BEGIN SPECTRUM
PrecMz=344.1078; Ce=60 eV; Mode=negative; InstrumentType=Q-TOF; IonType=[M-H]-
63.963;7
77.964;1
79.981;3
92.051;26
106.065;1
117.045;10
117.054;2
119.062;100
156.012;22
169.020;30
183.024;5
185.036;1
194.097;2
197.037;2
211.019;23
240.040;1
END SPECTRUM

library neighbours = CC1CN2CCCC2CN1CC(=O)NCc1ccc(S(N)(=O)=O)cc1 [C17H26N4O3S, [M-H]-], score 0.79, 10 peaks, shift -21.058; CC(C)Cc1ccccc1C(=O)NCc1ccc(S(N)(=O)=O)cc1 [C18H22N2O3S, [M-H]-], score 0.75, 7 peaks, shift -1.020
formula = C17H19N3O3S
smiles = NS(=O)(=O)c1ccc(CNC(=O)N2CCC2c2ccccc2)cc1
